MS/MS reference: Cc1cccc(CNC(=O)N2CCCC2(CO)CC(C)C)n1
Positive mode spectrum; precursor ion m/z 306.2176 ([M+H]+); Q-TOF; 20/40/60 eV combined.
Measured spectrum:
# ProductMz	Intensity	ion
77.0394	0.07	C6H5+
79.0550	0.12	C6H7+
81.0707	0.10	C6H9+
106.0660	0.64	C7H8N+
123.0928	0.18	C7H11N2+
149.0724	1.00	C8H9N2O+
158.1548	0.82	C9H20NO+
166.1236	0.06	C10H16NO+
184.1342	0.14	C10H18NO2+
306.2179	0.24	C17H28N3O2+
Collision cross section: 174.3
